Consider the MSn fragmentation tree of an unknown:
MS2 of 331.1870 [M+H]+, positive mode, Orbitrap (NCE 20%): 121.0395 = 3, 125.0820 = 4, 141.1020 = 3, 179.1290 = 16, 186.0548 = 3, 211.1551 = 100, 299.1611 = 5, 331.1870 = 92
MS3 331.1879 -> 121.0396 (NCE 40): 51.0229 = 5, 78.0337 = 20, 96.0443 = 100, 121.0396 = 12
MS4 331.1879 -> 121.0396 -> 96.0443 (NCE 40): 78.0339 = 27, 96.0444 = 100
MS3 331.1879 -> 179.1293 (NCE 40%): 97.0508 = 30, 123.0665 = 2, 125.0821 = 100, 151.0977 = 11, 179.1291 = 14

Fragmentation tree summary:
C16H23N6O2+ -(C10H18N4O)-> C6H5N2O+
C16H23N6O2+ -(C7H8N2O2)-> C9H15N4+
{"formula": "C16H22N6O2", "smiles": "CCn1c(C(=O)Nc2ccccn2)nnc1N1CCC(OC)CC1"}
